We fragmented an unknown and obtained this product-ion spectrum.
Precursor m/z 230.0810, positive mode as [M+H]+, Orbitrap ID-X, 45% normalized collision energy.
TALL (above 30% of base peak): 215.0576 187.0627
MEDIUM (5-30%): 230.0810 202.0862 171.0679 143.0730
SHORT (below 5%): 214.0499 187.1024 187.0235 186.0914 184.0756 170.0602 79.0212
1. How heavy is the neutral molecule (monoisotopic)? 229.0739
2. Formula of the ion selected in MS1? C13H12NO3+
3. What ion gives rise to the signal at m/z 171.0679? C11H9NO+
4. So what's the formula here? C13H11NO3
5. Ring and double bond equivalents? 9
6. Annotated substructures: carboxylic acid; methoxy; benzene ring; pyridine
7. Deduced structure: COc1ccc(-c2cncc(C(=O)O)c2)cc1
